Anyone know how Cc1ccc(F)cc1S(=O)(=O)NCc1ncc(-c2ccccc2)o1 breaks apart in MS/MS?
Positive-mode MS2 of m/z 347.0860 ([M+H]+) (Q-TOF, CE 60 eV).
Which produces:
77.0390 21
83.0297 3
103.0548 100
105.0337 19
109.0453 7
